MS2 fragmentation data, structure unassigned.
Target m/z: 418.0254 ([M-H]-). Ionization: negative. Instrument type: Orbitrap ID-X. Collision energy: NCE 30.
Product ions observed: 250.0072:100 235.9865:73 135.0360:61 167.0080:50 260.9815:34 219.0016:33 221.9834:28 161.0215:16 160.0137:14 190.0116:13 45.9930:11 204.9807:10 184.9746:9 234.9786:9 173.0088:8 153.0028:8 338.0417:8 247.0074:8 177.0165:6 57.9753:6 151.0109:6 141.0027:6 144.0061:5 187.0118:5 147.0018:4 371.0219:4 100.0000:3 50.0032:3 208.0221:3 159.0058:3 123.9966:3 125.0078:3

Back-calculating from [M-H]-, 418.0254 + 1.0073 yields a neutral mass of 419.0327 Da.
Exam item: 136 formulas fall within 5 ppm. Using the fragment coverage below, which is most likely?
C11H11ClFN9O4S -0.1 ppm, 100%
C17H11F2N5O2S2 +1.1 ppm, 100%
C14H9F4N5O4S +3.7 ppm, 100%
Product-ion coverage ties C14H9F4N5O4S with C17H11F2N5O2S2; formula assigned as C14H9F4N5O4S (+3.7 ppm, RDBE 11).
So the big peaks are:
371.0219 C14H7F4N4O2S-, loss of HNO2
167.0080 C7H4FN2S-, loss of C7H4F3N3O4
147.0018 C7H3N2S-, loss of C7H5F4N3O4
144.0061 C6HF3N-, loss of C8H7FN4O4S
57.9753 CNS-, loss of C13H8F4N4O4
45.9930 NO2-, loss of C14H8F4N4O2S
Each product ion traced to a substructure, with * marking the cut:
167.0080 *NC(=S)Nc1ccc(F)cc1
147.0018 *NC(=S)Nc1ccc(*)cc1
All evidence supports C14H9F4N5O4S with the connectivity C(F)(F)(F)c1cc([N+](=O)[O-])c(NNC(=S)Nc2ccc(F)cc2)c([N+](=O)[O-])c1.
